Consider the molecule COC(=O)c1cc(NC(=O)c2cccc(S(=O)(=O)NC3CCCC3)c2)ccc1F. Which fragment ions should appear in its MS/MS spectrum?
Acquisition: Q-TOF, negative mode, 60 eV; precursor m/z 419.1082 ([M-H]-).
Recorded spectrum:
     Mass Intensity assignment
-----------------------------
  63.9629        23      O2S-
  64.9701        21     HO2S-
  93.9969         3  CH4NO2S-
 135.0128        19
 136.0205        15  C7H3FNO-
 148.0439       100 C5H10NO2S-
 174.0200         5  C9H4NO3-
 192.0453        11  C13H6NO-
 192.0504         2
 194.0252        16
 194.0316         4
 195.0689         5
 211.0435         4
 212.0502         5
 213.0596        25
 239.0394         2
 271.0651        13
CCS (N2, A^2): 203.2
